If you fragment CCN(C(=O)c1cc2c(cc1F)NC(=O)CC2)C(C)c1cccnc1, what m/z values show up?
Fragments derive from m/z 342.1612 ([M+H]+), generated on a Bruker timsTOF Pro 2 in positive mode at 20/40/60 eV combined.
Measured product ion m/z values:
[106.0661, 17%], [108.0818, 19%], [136.0566, 5%] C8H7FN+, [164.0515, 6%] C9H7FNO+, [191.0623, 13%] C10H8FN2O+, [192.0470, 39%] C10H7FNO2+, [219.0938, 6%] C12H12FN2O+, [342.1632, 100%] C19H21FN3O2+
Collision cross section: 187.7
